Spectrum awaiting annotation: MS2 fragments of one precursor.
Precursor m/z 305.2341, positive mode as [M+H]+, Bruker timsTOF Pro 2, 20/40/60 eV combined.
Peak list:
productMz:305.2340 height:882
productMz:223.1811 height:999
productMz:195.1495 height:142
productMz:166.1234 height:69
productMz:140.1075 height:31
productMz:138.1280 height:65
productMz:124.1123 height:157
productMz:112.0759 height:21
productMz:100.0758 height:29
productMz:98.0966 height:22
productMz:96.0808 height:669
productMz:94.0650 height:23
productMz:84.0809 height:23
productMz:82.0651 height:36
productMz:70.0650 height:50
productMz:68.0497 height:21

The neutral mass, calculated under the [M+H]+ assumption, is 305.2341 - 1.0073 = 304.2268 Da.
8 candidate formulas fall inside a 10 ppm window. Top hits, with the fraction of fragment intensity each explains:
C17H28N4O +1.7 ppm, 100%
C14H29FN4O2 -2.1 ppm, 48%
C15H33N2O2P -3.8 ppm, 51%
C14H32N4OS -9.4 ppm, 48%
C17H28N4O was retained as the molecular formula: +1.7 ppm, RDBE 6, best fragment agreement.
Fragment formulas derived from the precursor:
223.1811 C13H23N2O+, loss of C4H6N2
195.1495 C11H19N2O+, loss of C6H10N2
166.1234 C10H16NO+, loss of C7H13N3
124.1123 C8H14N+, loss of C9H15N3O
96.0808 C6H10N+, loss of C11H19N3O
Answer: C17H28N4O, Cc1nccn1CCCN1CCCC(N2CCCCC2=O)C1
